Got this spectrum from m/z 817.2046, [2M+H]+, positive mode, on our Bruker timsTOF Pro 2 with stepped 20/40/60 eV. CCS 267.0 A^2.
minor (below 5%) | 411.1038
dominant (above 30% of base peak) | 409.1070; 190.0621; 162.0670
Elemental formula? C21H17ClN4O3. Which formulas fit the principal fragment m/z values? 162.0670 C8H8N3O+. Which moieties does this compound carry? amide; benzene ring; pyrazole; pyrimidine; aryl chloride. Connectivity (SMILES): C(=O)(Cc1c(C)[nH]c2ccnn2c1=O)Nc1ccc(Oc2ccccc2Cl)cc1.
